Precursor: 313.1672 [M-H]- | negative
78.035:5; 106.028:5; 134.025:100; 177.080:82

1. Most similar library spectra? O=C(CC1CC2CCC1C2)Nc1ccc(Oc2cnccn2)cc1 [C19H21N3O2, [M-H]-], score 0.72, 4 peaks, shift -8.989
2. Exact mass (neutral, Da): 314.1743
3. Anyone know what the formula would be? C17H22N4O2
4. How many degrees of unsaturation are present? 9
5. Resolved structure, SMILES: CC(C)C(=O)Nc1ccc(OCc2nnc(C3CC3)n2C)cc1
6. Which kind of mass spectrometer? Bruker timsTOF Pro 2
7. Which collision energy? 20/40/60 eV combined
8. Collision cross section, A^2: 177.3
